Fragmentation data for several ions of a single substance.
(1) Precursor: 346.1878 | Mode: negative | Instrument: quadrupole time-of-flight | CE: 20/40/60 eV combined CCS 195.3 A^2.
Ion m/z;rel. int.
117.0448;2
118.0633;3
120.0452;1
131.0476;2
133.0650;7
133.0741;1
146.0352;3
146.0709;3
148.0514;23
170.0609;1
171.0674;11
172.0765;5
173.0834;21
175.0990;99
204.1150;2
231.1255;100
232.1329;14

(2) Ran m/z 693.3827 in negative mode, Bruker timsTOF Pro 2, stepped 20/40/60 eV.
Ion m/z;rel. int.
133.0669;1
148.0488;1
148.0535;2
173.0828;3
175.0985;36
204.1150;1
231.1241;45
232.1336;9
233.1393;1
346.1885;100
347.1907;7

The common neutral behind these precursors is 347.1951 from 346.1878 as [M-H]-, 347.1950 from 693.3827 as [2M-H]-.
Neutral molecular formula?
C17H25N5O3
Annotate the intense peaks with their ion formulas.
from the [2M-H]- precursor, 346.1885 C17H24N5O3-, 175.0985 C9H11N4-
Predicted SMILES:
C=CC(C)ONC(=O)N1CCc2nnc(N3CCCOCC3)cc2C1
